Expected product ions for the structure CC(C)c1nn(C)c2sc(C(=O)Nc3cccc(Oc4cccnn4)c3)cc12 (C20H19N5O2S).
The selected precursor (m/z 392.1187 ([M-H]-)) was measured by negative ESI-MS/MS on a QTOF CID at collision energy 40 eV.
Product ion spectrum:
134.0252,4 C7H4NO2-; 149.0174,2 C7H5N2S-;
163.0338,7 C8H7N2S-; 164.0415,18 C8H8N2S-;
179.0648,100 C9H11N2S-
Ion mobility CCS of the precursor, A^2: 206.8
